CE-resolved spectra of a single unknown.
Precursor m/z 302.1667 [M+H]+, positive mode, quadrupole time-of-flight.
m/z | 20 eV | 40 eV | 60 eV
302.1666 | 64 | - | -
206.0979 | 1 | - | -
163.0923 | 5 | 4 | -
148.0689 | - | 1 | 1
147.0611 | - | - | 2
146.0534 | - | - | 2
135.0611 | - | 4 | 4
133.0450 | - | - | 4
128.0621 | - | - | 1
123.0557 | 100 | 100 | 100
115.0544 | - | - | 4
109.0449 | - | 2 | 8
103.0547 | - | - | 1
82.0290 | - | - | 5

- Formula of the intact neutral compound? C17H20FN3O
- Proposed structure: Cc1nn(C)cc1C(=O)N1C(C)Cc2cc(F)ccc2C1C
